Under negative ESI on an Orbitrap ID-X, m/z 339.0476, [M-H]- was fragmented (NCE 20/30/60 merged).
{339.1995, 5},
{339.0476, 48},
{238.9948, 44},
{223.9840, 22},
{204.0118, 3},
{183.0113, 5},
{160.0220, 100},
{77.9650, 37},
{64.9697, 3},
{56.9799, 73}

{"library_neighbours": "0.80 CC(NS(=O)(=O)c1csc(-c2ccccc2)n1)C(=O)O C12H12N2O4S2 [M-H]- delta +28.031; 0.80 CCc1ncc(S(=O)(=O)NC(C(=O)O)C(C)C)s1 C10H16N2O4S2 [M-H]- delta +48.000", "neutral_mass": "340.0551", "candidate_formulas": "C14H16N2O4S2 (-0.8 ppm), C16H11F3O5 (-2.9 ppm), C7H13F5N6S2 (-4.3 ppm), C11H15Cl2F5N2 (+4.8 ppm); 59 CHNOPSFCl formulas within 5 ppm", "formula": "C14H16N2O4S2", "rdbe": "8", "smiles": "c1ccccc1-c1ncc(S(=O)(=O)NC(C(=O)O)C(C)C)s1"}
